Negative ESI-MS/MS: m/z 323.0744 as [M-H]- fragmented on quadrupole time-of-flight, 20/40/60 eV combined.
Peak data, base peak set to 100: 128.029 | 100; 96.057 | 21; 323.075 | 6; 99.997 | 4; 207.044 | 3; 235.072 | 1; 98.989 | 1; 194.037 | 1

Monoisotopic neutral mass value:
324.0812
Which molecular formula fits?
C14H17ClN4OS
Top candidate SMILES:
CCn1cnnc1SC(C)C(=O)NCc1ccc(Cl)cc1
